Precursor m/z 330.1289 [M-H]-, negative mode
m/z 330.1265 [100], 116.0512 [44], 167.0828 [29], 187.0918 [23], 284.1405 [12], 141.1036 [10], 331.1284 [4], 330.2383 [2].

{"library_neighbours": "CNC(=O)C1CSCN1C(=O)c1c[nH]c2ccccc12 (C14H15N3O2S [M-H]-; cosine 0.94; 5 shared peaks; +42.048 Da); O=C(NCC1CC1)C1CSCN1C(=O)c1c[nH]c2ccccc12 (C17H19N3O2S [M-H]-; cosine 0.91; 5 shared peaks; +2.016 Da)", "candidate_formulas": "C13H24ClF2NO4 (0.0 ppm), C12H24F2NO5P (+0.5 ppm), C17H21N3O2S (+2.2 ppm), C22H18FNO (-3.2 ppm), C14H19F2N3O4 (+5.5 ppm); 54 CHNOPSFCl formulas within 10 ppm", "formula": "C17H21N3O2S", "fragments": "187.0918 C8H15N2OS-, 167.0828 C8H11N2O2-, 116.0512 C8H6N-", "smiles": "CC(C)CNC(=O)C1CSCN1C(=O)c1c[nH]c2ccccc12", "instrument": "Bruker timsTOF Pro 2", "collision_energy": "20 eV", "ccs": "185.7"}
